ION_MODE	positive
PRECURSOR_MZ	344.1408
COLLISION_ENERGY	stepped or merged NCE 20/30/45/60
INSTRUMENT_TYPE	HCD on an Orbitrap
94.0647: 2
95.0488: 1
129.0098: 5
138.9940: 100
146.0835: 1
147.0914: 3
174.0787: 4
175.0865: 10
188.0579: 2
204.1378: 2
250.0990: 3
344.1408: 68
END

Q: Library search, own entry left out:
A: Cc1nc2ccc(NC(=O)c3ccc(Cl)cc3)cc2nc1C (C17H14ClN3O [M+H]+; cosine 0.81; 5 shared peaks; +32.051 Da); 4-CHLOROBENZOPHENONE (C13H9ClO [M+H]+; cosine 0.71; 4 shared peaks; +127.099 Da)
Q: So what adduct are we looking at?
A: [M+H]+
Q: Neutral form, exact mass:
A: 343.1339
Q: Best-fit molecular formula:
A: C20H22ClNO2
Q: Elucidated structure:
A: O=C(c1ccc(Cl)cc1)N1CCC(CCOc2ccccc2)CC1
